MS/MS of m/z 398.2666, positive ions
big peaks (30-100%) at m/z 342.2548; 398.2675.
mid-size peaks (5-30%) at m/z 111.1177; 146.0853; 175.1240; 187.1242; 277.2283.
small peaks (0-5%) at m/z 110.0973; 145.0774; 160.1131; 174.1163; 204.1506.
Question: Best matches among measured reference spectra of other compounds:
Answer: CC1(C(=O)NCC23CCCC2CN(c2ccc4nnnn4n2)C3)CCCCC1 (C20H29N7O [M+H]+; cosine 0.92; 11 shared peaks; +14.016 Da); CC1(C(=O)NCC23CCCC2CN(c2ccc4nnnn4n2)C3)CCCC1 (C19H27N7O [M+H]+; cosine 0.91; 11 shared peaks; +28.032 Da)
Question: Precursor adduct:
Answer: [M+H]+
Question: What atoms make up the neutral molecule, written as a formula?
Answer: C21H31N7O
Question: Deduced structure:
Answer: CC1(C(=O)NCC23CCCC2CN(c2ccc4nnnn4n2)C3)CCCCCC1
Question: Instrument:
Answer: Bruker timsTOF Pro 2
Question: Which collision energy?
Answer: 20/40/60 eV combined
Question: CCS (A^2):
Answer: 199.4
